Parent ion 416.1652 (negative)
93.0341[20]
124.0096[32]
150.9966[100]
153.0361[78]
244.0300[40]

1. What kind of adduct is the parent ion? [M-H]-
2. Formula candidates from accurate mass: C21H27N3O4S (+0.6 ppm), C11H25F2N9O4S (+1.6 ppm), C18H28FN3O5S (-2.1 ppm), C24H23F4NO (+2.2 ppm), C11H28FN9O3S2 (-3.8 ppm); 65 CHNOPSFCl formulas within 5 ppm
3. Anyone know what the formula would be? C21H27N3O4S
4. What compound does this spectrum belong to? autogramin-2
5. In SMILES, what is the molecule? CC(C)Oc1ccc(C(=O)Nc2nc3c(s2)CN(C(=O)OC(C)(C)C)CC3)cc1
6. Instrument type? Orbitrap ID-X
7. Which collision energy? NCE 60%
